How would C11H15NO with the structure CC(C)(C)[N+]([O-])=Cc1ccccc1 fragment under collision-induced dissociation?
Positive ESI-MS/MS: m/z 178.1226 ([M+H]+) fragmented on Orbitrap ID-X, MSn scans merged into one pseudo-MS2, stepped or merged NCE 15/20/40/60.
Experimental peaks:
{"mass_to_charge": [122.060, 77.039, 95.049, 51.023, 104.049, 57.070, 105.057, 78.046, 53.039],
 "RelativeIntensity": [100, 54, 44, 38, 31, 9, 4, 4, 4],
 "ann": ["C7H8NO+", "C6H5+", "", "", "C7H6N+", "C4H9+", "C7H7N+", "C6H6+", ""]}
